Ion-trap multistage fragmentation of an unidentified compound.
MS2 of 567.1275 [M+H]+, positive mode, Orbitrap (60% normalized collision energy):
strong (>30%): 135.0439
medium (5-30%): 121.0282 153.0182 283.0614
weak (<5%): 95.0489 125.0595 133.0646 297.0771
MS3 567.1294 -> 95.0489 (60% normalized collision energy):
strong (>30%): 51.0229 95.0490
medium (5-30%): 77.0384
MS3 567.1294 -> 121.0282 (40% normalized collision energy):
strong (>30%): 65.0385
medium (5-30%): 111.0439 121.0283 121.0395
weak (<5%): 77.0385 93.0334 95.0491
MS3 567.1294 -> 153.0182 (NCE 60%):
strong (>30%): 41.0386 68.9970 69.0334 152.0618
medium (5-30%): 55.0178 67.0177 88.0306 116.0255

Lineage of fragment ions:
C32H23O10+ -(C26H16O9)-> C6H7O+
{"formula": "C32H22O10", "name": "Isoginkgetin", "smiles": "c1(-c2c(O)cc(O)c3c(=O)cc(-c4ccc(OC)cc4)oc23)cc(-c2cc(=O)c3c(O)cc(O)cc3o2)ccc1OC"}
